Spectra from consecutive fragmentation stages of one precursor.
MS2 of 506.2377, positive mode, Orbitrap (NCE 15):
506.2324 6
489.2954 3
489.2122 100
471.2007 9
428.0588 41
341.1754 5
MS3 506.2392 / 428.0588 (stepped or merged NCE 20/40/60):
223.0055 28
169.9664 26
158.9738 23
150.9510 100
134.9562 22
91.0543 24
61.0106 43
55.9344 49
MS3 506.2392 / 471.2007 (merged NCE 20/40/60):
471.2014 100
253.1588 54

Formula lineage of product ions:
C26H36NO9+, minus H5NO gives C26H31O8+
1. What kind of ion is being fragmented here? [M+NH4]+
2. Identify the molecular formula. C26H32O9
3. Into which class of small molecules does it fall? Lipids and lipid-like molecules > Steroids and steroid derivatives > Steroid lactones
4. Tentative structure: C=C1CC2(O)C3(C)CCC(=O)C(C)(C)C3=C(O)C(=O)C2(C)C2C(=O)OC(C)(C(=O)OC)C(=O)C12C
5. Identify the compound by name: Terretonin
6. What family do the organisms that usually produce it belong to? Trichocomaceae
